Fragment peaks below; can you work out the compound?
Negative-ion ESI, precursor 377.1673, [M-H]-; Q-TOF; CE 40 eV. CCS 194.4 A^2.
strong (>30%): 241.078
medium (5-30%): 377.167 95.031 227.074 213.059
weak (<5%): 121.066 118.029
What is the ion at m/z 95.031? C6H4F-. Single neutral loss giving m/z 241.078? C9H12O. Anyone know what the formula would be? C23H23FN2O2. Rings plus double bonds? 13. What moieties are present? amide, methoxy, secondary amine, benzene ring, aryl fluoride. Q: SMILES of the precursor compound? c1ccc(CNCc2ccc(C)c(OC)c2)cc1NC(=O)c1ccc(F)cc1.
